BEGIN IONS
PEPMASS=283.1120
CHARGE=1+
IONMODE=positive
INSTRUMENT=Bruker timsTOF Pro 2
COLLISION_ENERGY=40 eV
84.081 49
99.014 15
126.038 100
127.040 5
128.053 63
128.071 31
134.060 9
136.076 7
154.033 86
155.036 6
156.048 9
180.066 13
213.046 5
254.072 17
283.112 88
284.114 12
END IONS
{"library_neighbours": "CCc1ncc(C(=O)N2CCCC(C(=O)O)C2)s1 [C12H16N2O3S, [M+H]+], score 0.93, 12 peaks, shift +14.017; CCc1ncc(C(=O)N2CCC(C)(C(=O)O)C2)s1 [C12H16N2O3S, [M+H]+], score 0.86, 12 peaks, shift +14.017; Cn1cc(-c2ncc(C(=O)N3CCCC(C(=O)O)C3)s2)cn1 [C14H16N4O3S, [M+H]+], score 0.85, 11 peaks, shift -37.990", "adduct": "[M+H]+", "formula": "C13H18N2O3S", "precursor_ion": "C13H19N2O3S+", "fragments": "254.072 C11H14N2O3S+; 156.048 C7H10NOS+; 154.033 C7H8NOS+; 128.071 C6H10NO2+; 128.053 C6H10NS+; 126.038 C6H8NS+; 99.014 C4H5NS+; 84.081 C5H10N+", "diagnostic_ions": "84.081 = tetrahydropyridinium (piperidine type)", "rdbe": "6", "smiles": "CCCc1ncc(C(=O)N2CCCC(C(=O)O)C2)s1"}
